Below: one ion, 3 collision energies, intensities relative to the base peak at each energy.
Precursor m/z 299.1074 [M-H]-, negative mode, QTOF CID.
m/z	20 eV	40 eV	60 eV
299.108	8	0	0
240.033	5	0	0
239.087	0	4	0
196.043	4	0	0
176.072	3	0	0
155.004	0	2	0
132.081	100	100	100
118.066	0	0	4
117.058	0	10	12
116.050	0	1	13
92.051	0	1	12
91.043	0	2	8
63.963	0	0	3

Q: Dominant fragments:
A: 132.081 C9H10N-; 116.050 C8H6N-; 92.051 C6H6N-
Q: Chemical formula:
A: C13H20N2O4S
Q: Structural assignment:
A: CCN(C)S(=O)(=O)Nc1ccc(C(C)CC(=O)O)cc1
Q: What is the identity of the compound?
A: 3-(4-{[ethyl(methyl)sulfamoyl]amino}phenyl)butanoic acid
